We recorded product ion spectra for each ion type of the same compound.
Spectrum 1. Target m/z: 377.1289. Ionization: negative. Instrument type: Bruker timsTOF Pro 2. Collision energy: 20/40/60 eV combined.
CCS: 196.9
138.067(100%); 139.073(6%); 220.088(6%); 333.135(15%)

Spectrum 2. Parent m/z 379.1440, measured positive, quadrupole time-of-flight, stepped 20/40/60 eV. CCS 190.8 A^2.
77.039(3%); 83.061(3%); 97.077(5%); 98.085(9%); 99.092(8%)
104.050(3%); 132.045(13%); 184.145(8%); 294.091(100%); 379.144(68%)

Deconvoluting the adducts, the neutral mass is 378.1362 from 377.1289 as [M-H]-; 378.1367 from 379.1440 as [M+H]+.
FORMULA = C17H22N4O4S
FRAGMENTS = from the [M-H]- precursor, 138.067 C6H8N3O-
SMILES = O=C(CN1CCN(S(=O)(=O)Cc2noc3ccccc23)CC1)NC1CC1
